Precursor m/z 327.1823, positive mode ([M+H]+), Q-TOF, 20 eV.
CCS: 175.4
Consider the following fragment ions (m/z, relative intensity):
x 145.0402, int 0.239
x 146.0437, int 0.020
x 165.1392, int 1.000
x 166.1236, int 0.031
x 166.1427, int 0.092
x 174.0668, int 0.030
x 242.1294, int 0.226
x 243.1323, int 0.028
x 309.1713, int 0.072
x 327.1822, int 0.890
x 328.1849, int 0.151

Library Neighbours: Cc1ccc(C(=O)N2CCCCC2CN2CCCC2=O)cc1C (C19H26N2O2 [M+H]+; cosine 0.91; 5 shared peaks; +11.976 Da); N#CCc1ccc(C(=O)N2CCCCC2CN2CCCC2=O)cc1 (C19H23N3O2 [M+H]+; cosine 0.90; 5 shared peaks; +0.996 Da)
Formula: C18H22N4O2
Smiles: O=C1CCCN1CC1CCCCN1C(=O)c1cc2cccn2cn1
